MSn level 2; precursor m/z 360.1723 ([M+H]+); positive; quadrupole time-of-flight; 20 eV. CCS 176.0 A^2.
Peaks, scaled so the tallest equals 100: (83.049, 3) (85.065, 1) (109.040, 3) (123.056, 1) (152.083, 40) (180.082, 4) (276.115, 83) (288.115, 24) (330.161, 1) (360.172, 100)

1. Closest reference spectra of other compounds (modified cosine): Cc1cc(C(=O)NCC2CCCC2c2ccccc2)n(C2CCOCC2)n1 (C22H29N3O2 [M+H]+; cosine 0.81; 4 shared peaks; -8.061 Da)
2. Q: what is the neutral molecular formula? C19H22FN3O3
3. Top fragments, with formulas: 288.115 C15H15FN3O2+, 276.115 C14H15FN3O2+, 180.082 C10H11FNO+, 109.040 C5H5N2O+
4. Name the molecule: 7-fluoro-4-[4-methyl-1-(oxan-4-yl)-1H-pyrazole-3-carbonyl]-2,3,4,5-tetrahydro-1,4-benzoxazepine
5. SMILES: Cc1cn(C2CCOCC2)nc1C(=O)N1CCOc2ccc(F)cc2C1
